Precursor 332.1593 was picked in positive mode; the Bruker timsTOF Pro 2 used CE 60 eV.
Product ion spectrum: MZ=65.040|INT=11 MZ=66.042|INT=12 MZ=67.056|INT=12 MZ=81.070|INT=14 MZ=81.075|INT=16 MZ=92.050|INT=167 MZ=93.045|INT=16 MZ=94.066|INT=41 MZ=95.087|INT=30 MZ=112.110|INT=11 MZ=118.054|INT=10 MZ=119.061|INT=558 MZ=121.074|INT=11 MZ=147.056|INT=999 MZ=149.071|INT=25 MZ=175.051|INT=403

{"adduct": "[M+H]+", "neutral_mass": "331.1532", "formula": "C17H21N3O4", "groups": "carboxylic acid; amide; benzene ring; imidazole", "smiles": "O=c1[nH]c2ccc(C(=O)NCC3(C(=O)O)CCCCC3)cc2n1C"}
